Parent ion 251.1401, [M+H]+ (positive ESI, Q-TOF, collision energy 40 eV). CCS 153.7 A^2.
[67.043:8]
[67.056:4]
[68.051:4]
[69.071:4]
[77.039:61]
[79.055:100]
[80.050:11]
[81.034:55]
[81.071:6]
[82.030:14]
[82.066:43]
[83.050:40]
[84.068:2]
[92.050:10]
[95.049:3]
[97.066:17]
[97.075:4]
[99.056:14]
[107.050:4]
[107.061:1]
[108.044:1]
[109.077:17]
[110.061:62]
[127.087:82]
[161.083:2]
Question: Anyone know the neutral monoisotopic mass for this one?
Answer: 250.1317
Question: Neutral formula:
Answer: C13H18N2O3
Question: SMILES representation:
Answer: C1CC(c2noc(C3CC4CCC3O4)n2)CCO1
